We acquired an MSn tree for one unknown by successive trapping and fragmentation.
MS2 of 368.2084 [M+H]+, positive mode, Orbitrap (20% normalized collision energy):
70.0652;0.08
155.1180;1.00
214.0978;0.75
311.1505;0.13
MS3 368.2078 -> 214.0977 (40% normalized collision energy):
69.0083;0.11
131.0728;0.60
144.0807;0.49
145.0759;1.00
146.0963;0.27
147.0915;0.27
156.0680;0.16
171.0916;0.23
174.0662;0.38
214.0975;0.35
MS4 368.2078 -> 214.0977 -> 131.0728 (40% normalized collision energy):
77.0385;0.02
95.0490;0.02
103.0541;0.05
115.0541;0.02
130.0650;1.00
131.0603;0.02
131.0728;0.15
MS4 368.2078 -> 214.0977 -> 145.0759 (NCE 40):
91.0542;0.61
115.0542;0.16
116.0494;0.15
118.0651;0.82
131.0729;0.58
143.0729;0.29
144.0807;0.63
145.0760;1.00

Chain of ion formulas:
C20H26N5O2+ -(C8H14N2O)-> C12H12N3O+ -(C3H3NO)-> C9H9N2+
- Empirical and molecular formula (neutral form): C20H25N5O2
- SMILES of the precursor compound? Cc1ccc(-n2nc(NC(=O)N3CCCC3C(=O)NC3CC3)cc2C)cc1
